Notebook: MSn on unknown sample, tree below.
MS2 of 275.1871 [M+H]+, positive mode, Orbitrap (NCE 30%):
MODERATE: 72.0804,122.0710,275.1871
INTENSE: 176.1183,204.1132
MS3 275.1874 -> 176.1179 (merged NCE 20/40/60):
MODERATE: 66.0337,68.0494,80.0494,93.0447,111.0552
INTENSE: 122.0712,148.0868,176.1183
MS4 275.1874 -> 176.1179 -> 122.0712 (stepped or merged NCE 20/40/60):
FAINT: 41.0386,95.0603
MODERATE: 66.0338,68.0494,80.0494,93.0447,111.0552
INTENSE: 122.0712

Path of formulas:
C15H23N4O+ -(C5H9NO)-> C10H14N3+ -(C4H6)-> C6H8N3+
Based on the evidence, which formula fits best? C15H22N4O
Structure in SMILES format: Cc1ccnc(N2CCC(C(=O)N3CCCC3)CC2)n1
